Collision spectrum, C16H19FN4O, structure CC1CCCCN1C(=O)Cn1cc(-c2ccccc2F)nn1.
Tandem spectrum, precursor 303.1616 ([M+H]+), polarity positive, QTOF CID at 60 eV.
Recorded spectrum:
BEGIN PEAKS
70.066 : 17 (C4H8N+)
79.055 : 15
81.071 : 24 (C6H9+)
82.067 : 2 (C5H8N+)
83.074 : 4 (C5H9N+)
83.086 : 3 (C6H11+)
84.082 : 6 (C5H10N+)
96.082 : 4 (C6H10N+)
98.097 : 100 (C6H12N+)
112.113 : 37 (C7H14N+)
122.041 : 4
END PEAKS
